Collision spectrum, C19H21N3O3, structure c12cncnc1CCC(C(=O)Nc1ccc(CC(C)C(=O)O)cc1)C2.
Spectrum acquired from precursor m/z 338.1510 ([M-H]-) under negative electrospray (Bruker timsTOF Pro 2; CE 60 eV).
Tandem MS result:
[92.0505, 0.41], [117.0454, 0.08], [129.0459, 0.09], [131.0612, 0.49], [132.0820, 1.00]
[134.0977, 0.27], [158.0486, 0.13], [159.0575, 0.10]
CCS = 183.4
